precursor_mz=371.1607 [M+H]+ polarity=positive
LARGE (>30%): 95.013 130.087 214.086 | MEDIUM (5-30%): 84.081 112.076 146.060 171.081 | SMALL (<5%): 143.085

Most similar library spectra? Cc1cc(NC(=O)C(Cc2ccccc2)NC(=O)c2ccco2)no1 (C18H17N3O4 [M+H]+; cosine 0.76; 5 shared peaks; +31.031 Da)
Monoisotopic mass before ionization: 370.1529
Molecular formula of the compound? C20H22N2O5
2D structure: O=C(NC(Cc1ccccc1)C(=O)N1CCCC(C(=O)O)C1)c1ccco1
Instrument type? Bruker timsTOF Pro 2
Collision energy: 40 eV
Collision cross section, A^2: 183.7
